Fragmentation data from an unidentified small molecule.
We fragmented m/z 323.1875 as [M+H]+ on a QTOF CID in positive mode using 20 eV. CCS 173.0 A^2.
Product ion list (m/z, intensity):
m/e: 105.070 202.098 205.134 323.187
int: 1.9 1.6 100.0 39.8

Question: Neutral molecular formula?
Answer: C19H22N4O
Question: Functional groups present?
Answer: urea, benzene ring, imidazole
Question: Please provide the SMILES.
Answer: Cc1cccc(CNC(=O)NCCCn2cnc3ccccc32)c1
